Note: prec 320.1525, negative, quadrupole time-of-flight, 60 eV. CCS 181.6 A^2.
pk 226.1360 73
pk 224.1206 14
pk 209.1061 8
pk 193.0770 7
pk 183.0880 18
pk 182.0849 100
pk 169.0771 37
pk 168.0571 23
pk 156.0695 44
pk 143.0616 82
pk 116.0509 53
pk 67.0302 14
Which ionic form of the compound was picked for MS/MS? [M-H]-. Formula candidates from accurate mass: C12H24ClF4N3 (+0.9 ppm), C18H19N5O (+2.5 ppm), C12H21F2N5O3 (-4.6 ppm); 26 CHNOPSFCl formulas within 10 ppm. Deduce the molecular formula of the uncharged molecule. C18H19N5O. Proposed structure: O=C(c1cn[nH]c1)N1CCCCC1c1nc(-c2ccccc2)c[nH]1.
